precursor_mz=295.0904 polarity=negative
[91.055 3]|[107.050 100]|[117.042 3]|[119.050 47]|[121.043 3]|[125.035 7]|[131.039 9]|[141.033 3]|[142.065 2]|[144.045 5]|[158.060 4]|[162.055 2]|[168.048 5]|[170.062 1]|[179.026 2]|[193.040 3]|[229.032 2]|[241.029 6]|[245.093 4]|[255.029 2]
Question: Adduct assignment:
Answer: [M-H]-
Question: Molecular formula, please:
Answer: C14H14F2N2O3
Question: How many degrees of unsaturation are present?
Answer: 8
Question: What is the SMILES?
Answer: C(CNC(=O)c1cc(C)no1)c1ccccc1OC(F)F
Question: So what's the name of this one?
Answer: N-{2-[2-(difluoromethoxy)phenyl]ethyl}-3-methyl-1,2-oxazole-5-carboxamide
Question: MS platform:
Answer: Bruker timsTOF Pro 2
Question: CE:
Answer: 40 eV
Question: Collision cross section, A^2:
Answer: 163.5
